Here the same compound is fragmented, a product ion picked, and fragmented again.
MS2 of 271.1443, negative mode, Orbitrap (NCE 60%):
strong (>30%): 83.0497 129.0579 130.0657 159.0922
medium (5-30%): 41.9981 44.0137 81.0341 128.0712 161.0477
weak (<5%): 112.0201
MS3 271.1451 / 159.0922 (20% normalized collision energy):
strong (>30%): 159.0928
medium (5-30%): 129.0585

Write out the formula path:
C16H19N2O2-, minus C6H8O2 gives C10H11N2-
Which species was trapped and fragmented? [M-H]-. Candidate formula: C16H20N2O2. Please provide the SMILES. O=C(NCCc1ccc2[nH]ccc2c1)C1(O)CCCC1.
